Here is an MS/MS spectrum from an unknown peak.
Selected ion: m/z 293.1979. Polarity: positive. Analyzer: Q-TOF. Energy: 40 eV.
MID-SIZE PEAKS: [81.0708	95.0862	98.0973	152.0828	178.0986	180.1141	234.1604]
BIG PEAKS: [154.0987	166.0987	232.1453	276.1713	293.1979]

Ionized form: [M+H]+. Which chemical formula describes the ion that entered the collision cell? C15H25N4O2+. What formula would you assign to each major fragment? 276.1713 C15H22N3O2+; 234.1604 C13H20N3O+; 232.1453 C13H18N3O+; 180.1141 C9H14N3O+; 178.0986 C9H12N3O+; 166.0987 C8H12N3O+; 154.0987 C7H12N3O+; 81.0708 C6H9+. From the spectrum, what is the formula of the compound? C15H24N4O2. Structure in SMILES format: COc1nc(C)nc(N2CCCC(CC(N)=O)CC2)c1C.
